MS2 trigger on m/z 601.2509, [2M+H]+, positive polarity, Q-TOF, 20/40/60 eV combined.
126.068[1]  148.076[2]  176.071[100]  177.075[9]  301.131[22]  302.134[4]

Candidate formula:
C15H16N4O3
Identified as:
N-[1-(3-oxo-3,4-dihydro-2H-1,4-benzoxazin-6-yl)ethyl]-2-(1H-pyrazol-1-yl)acetamide
Identify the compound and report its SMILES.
CC(NC(=O)Cn1cccn1)c1ccc2c(c1)NC(=O)CO2
